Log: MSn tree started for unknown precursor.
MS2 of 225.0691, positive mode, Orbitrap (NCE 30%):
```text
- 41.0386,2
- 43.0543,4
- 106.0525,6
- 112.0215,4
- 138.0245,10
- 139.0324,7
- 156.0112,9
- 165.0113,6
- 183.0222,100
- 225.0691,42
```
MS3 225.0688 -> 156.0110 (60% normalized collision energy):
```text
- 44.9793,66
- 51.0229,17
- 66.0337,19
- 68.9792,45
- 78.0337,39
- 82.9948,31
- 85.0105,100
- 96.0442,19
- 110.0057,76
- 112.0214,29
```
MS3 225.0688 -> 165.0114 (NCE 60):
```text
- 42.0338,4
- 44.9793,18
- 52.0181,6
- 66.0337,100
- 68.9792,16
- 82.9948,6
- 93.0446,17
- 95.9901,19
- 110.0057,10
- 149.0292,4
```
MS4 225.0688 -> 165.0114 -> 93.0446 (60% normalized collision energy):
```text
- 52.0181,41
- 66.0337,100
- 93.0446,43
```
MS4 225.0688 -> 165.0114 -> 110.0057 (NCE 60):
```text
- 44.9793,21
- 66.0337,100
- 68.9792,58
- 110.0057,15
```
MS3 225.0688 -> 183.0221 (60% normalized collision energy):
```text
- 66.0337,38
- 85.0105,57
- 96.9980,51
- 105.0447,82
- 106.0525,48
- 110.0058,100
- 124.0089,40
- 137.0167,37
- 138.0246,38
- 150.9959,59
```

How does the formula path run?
C10H13N2O2S+ -(C3H8O)-> C7H5N2OS+ -(C2HNO)-> C5H4NS+
C10H13N2O2S+ -(C3H6)-> C7H7N2O2S+
Anyone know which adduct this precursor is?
[M+H]+
From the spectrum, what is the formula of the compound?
C10H12N2O2S
What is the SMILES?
C(=O)(O)c1cc2c(C(C)C)nn(C)c2s1
Assigned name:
1-methyl-3-(propan-2-yl)-1H-thieno[2,3-c]pyrazole-5-carboxylic acid
